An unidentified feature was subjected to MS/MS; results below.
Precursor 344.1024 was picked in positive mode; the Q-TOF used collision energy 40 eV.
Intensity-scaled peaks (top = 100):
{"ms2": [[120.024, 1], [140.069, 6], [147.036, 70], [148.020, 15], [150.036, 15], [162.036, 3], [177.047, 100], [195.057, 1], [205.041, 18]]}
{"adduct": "[M+H]+", "neutral_mass": "343.0944", "precursor_ion": "C15H14F4N3O2+", "fragments": "205.041 C10H6FN2O2+; 140.069 C5H9F3N+", "formula": "C15H13F4N3O2", "rdbe": "9", "groups": "amide, benzene ring, pyrimidine, trifluoromethyl, aryl fluoride", "smiles": "O=C(Cc1nc2cc(F)ccc2c(=O)[nH]1)N(CC(F)(F)F)C1CC1"}
